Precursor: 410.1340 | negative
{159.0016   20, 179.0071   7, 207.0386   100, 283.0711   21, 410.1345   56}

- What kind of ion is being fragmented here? [M-H]-
- Which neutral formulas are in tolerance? C19H20F3N3O4 (+1.7 ppm), C16H22ClN7O4 (-2.2 ppm), C15H19F2N9OS (+2.8 ppm), C21H21N3O6 (-4.3 ppm), C15H30ClF3NO2PS (+9.1 ppm); 160 CHNOPSFCl formulas within 10 ppm
- Neutral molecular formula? C19H20F3N3O4
- Assigned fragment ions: 283.0711 C13H10F3N2O2-, 207.0386 C7H6F3N2O2-, 179.0071 C5H2F3N2O2-, 159.0016 C5HF2N2O2-
- Any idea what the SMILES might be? CCOC(=O)c1cnn(-c2ccc(C(=O)NCC3CCOC3)cc2)c1C(F)(F)F
- Instrument: Bruker timsTOF Pro 2
- Energy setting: 20/40/60 eV combined
- Collision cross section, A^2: 204.5
